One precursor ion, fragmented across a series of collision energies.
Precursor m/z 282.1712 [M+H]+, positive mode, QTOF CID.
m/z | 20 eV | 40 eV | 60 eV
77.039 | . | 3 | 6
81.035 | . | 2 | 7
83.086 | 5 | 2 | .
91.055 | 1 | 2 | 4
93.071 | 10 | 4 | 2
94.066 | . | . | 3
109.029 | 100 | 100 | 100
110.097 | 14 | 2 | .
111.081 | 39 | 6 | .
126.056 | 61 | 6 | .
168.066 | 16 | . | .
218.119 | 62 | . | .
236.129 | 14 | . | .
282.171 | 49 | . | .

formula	C15H23NO4
name	N-[3-ethoxy-1-(hydroxymethyl)-2,2-dimethylcyclobutyl]-3-methylfuran-2-carboxamide
smiles	CC1(C)C(OCC)CC1(CO)NC(=O)c1occc1C
